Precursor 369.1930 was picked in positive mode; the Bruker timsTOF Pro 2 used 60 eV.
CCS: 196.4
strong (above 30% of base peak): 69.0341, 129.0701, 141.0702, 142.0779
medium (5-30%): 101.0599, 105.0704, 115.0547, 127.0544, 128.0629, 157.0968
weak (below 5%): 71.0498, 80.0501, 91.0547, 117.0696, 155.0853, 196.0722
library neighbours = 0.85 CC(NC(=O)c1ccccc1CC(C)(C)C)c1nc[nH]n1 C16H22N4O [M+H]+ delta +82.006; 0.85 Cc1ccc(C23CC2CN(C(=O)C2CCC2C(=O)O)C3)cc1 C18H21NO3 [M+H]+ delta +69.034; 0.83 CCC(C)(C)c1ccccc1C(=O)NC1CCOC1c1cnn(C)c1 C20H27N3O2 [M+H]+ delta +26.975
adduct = [M+H]+
neutral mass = 368.1848
candidate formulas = C20H24N4O3 (+2.4 ppm), C15H30FN2O5P (-5.2 ppm), C19H29ClF4 (-10.0 ppm); 58 CHNOPSFCl formulas within 10 ppm
formula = C20H24N4O3
precursor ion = C20H25N4O3+
fragments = 142.0779 C11H10+, 141.0702 C11H9+, 129.0701 C10H9+
smiles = COC1COCC1n1cc(C(=O)N2CC=C(c3ccccc3C)CC2)nn1
